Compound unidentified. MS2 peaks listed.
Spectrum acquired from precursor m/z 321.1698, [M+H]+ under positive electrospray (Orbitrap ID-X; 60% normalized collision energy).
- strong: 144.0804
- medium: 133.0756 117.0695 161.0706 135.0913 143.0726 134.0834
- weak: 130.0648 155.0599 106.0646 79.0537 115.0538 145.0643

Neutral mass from [M+H]+: 321.1698 - 1.0073 = 320.1625 Da.
5 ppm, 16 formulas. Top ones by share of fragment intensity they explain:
C12H17FN10 +1.1 ppm, 94%
C9H18F2N10O -2.5 ppm, 93%
C19H20N4O -3.7 ppm, 100%
Evidence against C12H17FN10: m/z 161.0706 is matched only by C9H9N2O+ from C19H20N4O.
Given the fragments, C19H20N4O is the most plausible formula (-3.7 ppm; RDBE 12).
Assigned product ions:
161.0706 C9H9N2O+, loss of C10H12N2
144.0804 C10H10N+, loss of C9H11N3O
143.0726 C10H9N+, loss of C9H12N3O
135.0913 C8H11N2+, loss of C11H10N2O
134.0834 C8H10N2+, loss of C11H11N2O
133.0756 C8H9N2+, loss of C11H12N2O
Bond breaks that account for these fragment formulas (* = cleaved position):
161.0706 *C(=O)c1ncnc2c1CCCC2
144.0804 *CCc1c[nH]c2ccccc12
143.0726 *CCc1c[nH]c2ccccc12
135.0913 *c1ncnc2c1CCCC2
So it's O=C(NCCc1c[nH]c2ccccc12)c1ncnc2c1CCCC2, which fits C19H20N4O.
